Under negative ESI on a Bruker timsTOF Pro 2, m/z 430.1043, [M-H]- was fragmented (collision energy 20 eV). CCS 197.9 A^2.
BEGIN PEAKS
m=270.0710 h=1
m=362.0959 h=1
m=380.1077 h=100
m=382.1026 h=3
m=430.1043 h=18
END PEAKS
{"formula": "C21H19F2N3O3S", "groups": "amide; benzene ring; pyrrolidine; thiazole", "smiles": "O=C(NCC(=O)N1CCCC1c1nc2ccccc2s1)c1ccccc1OC(F)F"}
